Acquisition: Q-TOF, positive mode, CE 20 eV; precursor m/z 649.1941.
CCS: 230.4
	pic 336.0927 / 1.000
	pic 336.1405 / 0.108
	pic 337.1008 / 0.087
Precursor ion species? [2M+Na]+
MolecularFormula: C14H14F3N3O2
Write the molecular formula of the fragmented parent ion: C28H28F6N6NaO4+
